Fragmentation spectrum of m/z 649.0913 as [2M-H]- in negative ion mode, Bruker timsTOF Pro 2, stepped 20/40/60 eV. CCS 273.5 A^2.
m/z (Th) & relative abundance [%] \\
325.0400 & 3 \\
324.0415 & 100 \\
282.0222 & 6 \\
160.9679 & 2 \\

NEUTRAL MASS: 325.0497
FORMULA: C13H13Cl2N5O
PRECURSOR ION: C26H25Cl4N10O2-
SMILES: c1(O)cc(C2CCN(c3ncc(Cl)cc3Cl)C2)nc(N)n1
